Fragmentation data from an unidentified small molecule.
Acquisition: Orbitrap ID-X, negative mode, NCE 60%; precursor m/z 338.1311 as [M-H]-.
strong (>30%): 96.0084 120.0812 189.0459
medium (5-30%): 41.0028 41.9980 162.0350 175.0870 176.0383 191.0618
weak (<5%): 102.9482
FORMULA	C19H18FN3O2
GROUPS	amide, benzene ring, pyrazole, aryl fluoride
NAME	N-(2,5-DIMETHYLPHENYL)-2-[3-(4-FLUOROPHENYL)-5-OXO-2,5-DIHYDRO-1H-PYRAZOL-1-YL]ACETAMIDE
SMILES	Cc1ccc(C)c(NC(=O)Cn2[nH]c(-c3ccc(F)cc3)cc2=O)c1
